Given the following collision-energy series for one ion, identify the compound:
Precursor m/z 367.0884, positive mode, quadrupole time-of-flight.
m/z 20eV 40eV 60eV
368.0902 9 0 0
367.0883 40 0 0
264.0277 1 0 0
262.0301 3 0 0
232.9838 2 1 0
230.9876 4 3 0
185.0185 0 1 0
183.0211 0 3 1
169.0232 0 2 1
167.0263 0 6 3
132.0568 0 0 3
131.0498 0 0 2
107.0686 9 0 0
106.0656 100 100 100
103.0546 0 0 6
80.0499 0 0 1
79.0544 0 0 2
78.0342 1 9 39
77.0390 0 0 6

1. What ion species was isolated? [M+H]+
2. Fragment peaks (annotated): 106.0656 C7H8N+; 78.0342 C5H4N+
3. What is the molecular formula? C17H19ClN2O3S
4. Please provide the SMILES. c1(Cl)cc(S(=O)(=O)N(C)C(C)c2ccccn2)cc2c1OC(C)C2
